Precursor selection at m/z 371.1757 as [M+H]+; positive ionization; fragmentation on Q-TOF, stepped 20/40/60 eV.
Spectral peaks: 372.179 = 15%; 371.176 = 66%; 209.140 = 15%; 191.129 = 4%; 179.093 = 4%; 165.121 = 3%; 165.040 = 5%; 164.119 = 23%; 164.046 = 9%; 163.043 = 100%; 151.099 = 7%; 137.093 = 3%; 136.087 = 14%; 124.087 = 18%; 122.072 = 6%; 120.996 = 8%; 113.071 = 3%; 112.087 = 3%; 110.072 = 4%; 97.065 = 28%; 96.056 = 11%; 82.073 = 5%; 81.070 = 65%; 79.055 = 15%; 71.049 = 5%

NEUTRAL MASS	370.1675
PRECURSOR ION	C16H27N4O4S+
FRAGMENTS	164.119 C9H14N3+, 163.043 C6H11O3S+, 124.087 C6H10N3+, 97.065 C6H9O+, 81.070 C6H9+
FORMULA	C16H26N4O4S
RDBE	6
GROUPS	lactam; sulfonamide; pyrazole
SMILES	CCn1nccc1N1CCCC(NS(=O)(=O)CCC2CCCO2)C1=O
